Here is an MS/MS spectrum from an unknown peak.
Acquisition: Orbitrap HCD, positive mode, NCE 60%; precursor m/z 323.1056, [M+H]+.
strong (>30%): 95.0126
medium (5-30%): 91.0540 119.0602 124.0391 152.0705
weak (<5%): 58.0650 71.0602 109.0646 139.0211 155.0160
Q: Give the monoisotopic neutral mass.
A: 322.0987
Q: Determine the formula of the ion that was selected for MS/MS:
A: C15H19N2O4S+
Q: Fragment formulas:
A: 152.0705 C8H10NO2+; 124.0391 C6H6NO2+; 119.0602 C7H7N2+; 95.0126 C5H3O2+; 91.0540 C7H7+
Q: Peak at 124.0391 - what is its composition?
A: C6H6NO2+
Q: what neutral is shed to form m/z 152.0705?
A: C7H9NO2S
Q: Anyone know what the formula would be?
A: C15H18N2O4S
Q: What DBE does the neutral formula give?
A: 8
Q: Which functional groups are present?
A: amide; sulfonamide; benzene ring; furan
Q: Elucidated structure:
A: o1cccc1C(=O)NCCCNS(=O)(=O)c1ccc(C)cc1
